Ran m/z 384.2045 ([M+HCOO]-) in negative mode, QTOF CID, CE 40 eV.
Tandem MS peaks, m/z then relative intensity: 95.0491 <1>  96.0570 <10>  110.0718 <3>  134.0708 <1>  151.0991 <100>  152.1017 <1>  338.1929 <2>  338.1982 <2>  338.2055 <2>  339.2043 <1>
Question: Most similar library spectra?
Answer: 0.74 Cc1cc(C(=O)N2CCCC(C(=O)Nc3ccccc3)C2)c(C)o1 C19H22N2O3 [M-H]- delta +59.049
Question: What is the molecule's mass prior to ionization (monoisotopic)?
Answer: 339.2059
Question: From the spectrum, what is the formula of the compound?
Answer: C19H25N5O
Question: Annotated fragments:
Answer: 151.0991 C7H11N4-; 110.0718 C5H8N3-; 96.0570 C4H6N3-
Question: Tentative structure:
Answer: Cc1nc2n(n1)CC(NC(=O)NCC1(C)Cc3ccccc3C1)CC2
